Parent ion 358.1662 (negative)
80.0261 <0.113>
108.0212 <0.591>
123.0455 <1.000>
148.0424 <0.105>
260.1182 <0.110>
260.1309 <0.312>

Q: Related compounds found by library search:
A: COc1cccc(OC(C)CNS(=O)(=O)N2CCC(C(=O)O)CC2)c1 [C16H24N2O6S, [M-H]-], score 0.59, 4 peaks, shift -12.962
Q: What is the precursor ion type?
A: [M-H]-
Q: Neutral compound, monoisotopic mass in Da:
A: 359.1733
Q: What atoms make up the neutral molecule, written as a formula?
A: C20H25NO5
Q: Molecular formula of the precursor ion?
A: C20H24NO5-
Q: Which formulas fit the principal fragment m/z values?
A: 260.1309 C15H18NO3-; 123.0455 C7H7O2-; 108.0212 C6H4O2-
Q: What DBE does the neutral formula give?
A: 9
Q: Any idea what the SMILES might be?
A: COc1ccc(C(=O)N2CC(C(=O)O)C(C3CC3)C2)c(OCC2CC2)c1
Q: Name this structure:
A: (3R,4R)-4-cyclopropyl-1-[2-(cyclopropylmethoxy)-4-methoxybenzoyl]pyrrolidine-3-carboxylic acid
Q: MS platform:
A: Bruker timsTOF Pro 2
Q: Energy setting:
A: 40 eV
Q: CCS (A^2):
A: 198.0
